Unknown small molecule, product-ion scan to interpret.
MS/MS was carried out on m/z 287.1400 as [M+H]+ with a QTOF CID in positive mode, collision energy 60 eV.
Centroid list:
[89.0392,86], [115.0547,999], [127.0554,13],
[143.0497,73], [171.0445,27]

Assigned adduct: [M+H]+. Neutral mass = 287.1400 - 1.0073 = 286.1327 Da.
How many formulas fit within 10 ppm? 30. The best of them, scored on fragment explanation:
C16H18N2O3 +3.4 ppm, 100%
C14H15FN6 -5.2 ppm, 98%
C16H18F4 -6.1 ppm, 97%
C9H15FN8O2 +8.8 ppm, 100%
In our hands C16H18N2O3 and C9H15FN8O2 covered the product ions equally; we went with C16H18N2O3 (+3.4 ppm, RDBE 9).
The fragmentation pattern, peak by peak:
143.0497 C10H7O+, loss of C6H12N2O2
115.0547 C9H7+, loss of C7H12N2O3
89.0392 C7H5+, loss of C9H14N2O3
We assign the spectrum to 3-(furan-3-yl)-N-(4-methoxypyrrolidin-3-yl)benzamide, formula C16H18N2O3, SMILES COC1CNCC1NC(=O)c1cccc(-c2ccoc2)c1.
